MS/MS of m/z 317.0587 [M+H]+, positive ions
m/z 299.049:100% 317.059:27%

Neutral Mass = 316.0518
Candidate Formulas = C15H12N2O4S (-1.1 ppm), C10H13ClN6O2S (+1.6 ppm), C9H13N6O3PS (+2.1 ppm), C11H15ClF2O6 (-3.5 ppm); 42 CHNOPSFCl formulas within 5 ppm
Formula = C15H12N2O4S
Fragments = 299.049 C15H11N2O3S+
Smiles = CN(C1=NS(=O)(=O)c2ccccc21)c1ccccc1C(=O)O
Instrument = Orbitrap ID-X
Collision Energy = NCE 20%
